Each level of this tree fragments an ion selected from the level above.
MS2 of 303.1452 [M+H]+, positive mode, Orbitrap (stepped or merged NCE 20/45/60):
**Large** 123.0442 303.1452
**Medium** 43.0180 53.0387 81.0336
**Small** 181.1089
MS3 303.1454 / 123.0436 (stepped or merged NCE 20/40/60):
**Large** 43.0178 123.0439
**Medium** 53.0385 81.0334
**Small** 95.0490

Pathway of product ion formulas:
C15H19N4O3+, minus C8H12N4O gives C7H7O2+
{"formula": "C15H18N4O3", "smiles": "Cc1cc(C(=O)Nc2nn(C)c3c2CC(C)C(=O)N3)c(C)o1"}
